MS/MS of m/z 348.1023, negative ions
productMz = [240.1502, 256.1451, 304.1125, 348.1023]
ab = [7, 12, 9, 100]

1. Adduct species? [M-H]-
2. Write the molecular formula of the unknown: C16H19N3O4S
3. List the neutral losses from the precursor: CO2 (carbon dioxide) to 304.1125
4. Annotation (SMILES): Cc1[nH]c(C2CCN(S(=O)(=O)c3ccccc3)CC2)nc1C(=O)O
5. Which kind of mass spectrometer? Orbitrap ID-X
6. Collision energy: NCE 20
